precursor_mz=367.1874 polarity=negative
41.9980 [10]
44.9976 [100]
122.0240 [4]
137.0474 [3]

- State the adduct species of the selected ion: [M+HCOO]-
- Provide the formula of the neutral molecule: C17H26N2O4
- Peaks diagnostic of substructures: 41.9980 = cyanate
- SMILES: C1CCCCC1C(O)CNC(=O)Nc1ccc(OC)cc1OC
- What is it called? 1-(2-cyclohexyl-2-hydroxyethyl)-3-(2,4-dimethoxyphenyl)urea
- MS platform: Orbitrap ID-X
- Energy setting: NCE 60
